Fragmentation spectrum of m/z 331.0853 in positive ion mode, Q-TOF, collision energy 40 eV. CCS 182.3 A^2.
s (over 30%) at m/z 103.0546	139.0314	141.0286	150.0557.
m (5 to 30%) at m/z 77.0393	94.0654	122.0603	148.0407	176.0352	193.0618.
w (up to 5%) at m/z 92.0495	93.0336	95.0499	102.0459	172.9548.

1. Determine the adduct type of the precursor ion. [M+H]+
2. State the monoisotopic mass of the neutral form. 330.0771
3. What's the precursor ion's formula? C17H16ClN2O3+
4. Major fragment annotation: 176.0352 C9H6NO3+, 150.0557 C8H8NO2+, 148.0407 C8H6NO2+, 139.0314 C8H8Cl+, 122.0603 C7H8NO+, 103.0546 C8H7+, 94.0654 C6H8N+, 77.0393 C6H5+
5. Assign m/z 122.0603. C7H8NO+
6. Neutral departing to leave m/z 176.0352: C8H10ClN
7. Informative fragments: 77.0393 = phenyl
8. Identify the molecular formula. C17H15ClN2O3
9. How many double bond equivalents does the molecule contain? 11
10. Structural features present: amide, lactam, benzene ring, aryl chloride
11. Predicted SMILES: c1cc2c(cc1C(=O)NC(C)c1cccc(Cl)c1)NC(=O)CO2
